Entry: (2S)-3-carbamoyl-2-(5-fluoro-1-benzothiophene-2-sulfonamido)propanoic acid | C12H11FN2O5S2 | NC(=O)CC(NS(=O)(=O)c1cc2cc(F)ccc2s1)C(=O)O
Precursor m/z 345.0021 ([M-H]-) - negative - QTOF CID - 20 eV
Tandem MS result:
BIG PEAKS [over 30%]: 229.975, 114.019, 345.002, 151.002
MID-SIZE PEAKS [5 to 30%]: 214.964, 301.011, 326.991
Collision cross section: 182.1
